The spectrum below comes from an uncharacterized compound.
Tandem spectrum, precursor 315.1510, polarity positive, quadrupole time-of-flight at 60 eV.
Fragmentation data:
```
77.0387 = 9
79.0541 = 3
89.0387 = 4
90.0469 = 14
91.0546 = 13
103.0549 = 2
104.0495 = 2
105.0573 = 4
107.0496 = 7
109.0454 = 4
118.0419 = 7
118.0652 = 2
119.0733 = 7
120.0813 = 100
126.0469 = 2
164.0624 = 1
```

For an [M+H]+ ion, the uncharged species has mass 315.1510 - 1.0073 = 314.1437 Da.
Mass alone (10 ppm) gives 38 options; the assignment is C18H19FN2O2, error +2.1 ppm, RDBE 10.
Annotated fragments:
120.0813 C8H10N+, loss of C10H10FNO2
107.0496 C7H7O+, loss of C11H13FN2O
91.0546 C7H7+, loss of C11H13FN2O2; benzyl/tropylium
90.0469 C7H6+, loss of C11H14FN2O2
77.0387 C6H5+, loss of C12H15FN2O2; phenyl
Substructure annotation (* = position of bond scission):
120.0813 *c1ccc(CN(*)C)cc1
107.0496 *C(=O)c1ccc(*)cc1
Conclusion: 4-{[2-(2-fluorophenyl)-N-methylacetamido]methyl}-N-methylbenzamide, C18H19FN2O2, CNC(=O)c1ccc(CN(C)C(=O)Cc2ccccc2F)cc1.
